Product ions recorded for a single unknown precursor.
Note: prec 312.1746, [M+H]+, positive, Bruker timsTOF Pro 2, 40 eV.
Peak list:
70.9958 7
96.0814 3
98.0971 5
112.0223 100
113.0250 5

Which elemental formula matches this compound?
C15H25N3O2S
Connectivity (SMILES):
CCOCC(=O)NC1CCN(Cc2cnc(C)s2)CC1C
